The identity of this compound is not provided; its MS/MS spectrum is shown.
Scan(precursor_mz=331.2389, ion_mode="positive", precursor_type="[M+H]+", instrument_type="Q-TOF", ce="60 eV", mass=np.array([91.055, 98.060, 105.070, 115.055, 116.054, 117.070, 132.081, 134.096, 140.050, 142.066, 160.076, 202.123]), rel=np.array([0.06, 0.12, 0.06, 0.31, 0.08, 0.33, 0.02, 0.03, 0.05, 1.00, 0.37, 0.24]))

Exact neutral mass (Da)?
330.2307
Precursor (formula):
C20H31N2O2+
List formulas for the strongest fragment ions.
202.123 C13H16NO+, 160.076 C10H10NO+, 142.066 C10H8N+, 117.070 C9H9+, 115.055 C9H7+, 105.070 C8H9+, 98.060 C5H8NO+, 91.055 C7H7+
Ion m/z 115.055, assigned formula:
C9H7+
What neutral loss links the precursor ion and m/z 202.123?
C7H15NO
Any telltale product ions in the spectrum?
91.055 = benzyl/tropylium
Identify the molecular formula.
C20H30N2O2
Total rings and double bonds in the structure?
7
Which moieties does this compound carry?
amide, secondary amine, benzene ring
Putative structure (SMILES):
CC1CC(NCCCC(=O)N2CCc3ccccc3C2)CC(C)O1
